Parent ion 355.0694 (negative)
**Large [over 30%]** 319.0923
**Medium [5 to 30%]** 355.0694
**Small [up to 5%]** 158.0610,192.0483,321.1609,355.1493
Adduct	[M+Cl]-
Neutral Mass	320.0995
Formula	C16H17FN2O2S
Neutral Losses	ClH (hydrogen chloride) to 319.0923
Rdbe	9
Groups	amide; pyridine; thiophene; aryl fluoride
Smiles	O=C(NC(c1cccs1)C1CCOCC1)c1cncc(F)c1
Instrument	Orbitrap ID-X
Collision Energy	15% (normalized)
